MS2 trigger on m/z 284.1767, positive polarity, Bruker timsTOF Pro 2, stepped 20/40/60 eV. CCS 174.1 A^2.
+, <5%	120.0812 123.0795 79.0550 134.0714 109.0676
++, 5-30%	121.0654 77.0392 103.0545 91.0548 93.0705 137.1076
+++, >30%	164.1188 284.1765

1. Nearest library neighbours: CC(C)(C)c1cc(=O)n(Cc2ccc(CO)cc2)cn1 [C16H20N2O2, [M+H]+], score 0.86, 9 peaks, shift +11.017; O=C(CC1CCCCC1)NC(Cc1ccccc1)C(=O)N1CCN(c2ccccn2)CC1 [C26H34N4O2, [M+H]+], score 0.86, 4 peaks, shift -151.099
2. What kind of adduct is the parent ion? [M+H]+
3. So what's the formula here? C17H21N3O
4. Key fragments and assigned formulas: 164.1188 C9H14N3+; 121.0654 C8H9O+; 103.0545 C8H7+; 93.0705 C7H9+; 91.0548 C7H7+; 77.0392 C6H5+
5. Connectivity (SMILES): CC(Nc1ncnc2c1CCCCC2)c1cccc(O)c1
